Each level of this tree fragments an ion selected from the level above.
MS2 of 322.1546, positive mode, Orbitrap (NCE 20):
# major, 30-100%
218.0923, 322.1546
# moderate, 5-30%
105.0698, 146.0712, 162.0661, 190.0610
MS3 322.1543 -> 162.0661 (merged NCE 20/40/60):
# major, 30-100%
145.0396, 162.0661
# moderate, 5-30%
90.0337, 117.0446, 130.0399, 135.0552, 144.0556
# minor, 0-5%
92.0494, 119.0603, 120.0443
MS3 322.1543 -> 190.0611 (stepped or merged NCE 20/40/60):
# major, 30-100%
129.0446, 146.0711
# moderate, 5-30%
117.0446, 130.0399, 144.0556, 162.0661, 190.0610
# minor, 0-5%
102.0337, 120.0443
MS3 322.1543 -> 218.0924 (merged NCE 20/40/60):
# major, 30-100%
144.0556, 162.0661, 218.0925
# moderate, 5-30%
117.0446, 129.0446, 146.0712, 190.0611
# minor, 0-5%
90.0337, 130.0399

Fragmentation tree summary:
C19H20N3O2+ -(C11H12O)-> C8H8N3O+
C19H20N3O2+ -(C10H12)-> C9H8N3O2+
C19H20N3O2+ -(C8H8)-> C11H12N3O2+
What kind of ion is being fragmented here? [M+H]+
Which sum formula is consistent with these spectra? C19H19N3O2
Predicted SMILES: CCOC(=O)c1nc(NC(C)c2ccccc2)c2ccccc2n1
